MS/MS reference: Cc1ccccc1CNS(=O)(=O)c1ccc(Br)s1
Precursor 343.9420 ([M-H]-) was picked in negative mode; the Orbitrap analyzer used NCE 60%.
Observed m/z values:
64.9699  12 (HO2S-), 78.9181  42, 80.9797  100, 159.9523  25
